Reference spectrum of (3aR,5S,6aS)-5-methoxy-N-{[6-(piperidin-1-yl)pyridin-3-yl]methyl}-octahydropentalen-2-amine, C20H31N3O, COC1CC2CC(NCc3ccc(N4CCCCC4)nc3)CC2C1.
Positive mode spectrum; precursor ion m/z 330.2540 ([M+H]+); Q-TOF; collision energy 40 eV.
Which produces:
[175.1235,100] C11H15N2+|[79.0545,38] C6H7+|[192.1499,29] C11H18N3+|[330.2544,23] C20H32N3O+|[163.1235,17] C10H15N2+
[107.0860,15] C8H11+|[298.2276,11] C19H28N3+|[77.0388,5] C6H5+|[177.1360,5]|[92.0499,4] C6H6N+
[133.0756,3] C8H9N2+|[146.0843,3] C9H10N2+
